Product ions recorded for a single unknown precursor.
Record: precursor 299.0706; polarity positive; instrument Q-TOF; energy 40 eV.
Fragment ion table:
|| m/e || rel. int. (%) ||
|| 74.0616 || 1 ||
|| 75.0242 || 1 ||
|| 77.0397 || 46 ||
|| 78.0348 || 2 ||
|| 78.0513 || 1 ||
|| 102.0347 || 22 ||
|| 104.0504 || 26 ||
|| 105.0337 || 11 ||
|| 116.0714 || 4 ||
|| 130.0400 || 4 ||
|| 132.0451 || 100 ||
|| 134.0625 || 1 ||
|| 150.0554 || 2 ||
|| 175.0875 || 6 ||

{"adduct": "[M+H]+", "diagnostic_ions": "77.0397 = phenyl", "formula": "C12H14N2O5S", "groups": "carboxylic acid, sulfonamide, benzene ring", "smiles": "CN(CCC(=O)O)S(=O)(=O)Cc1noc2ccccc12"}
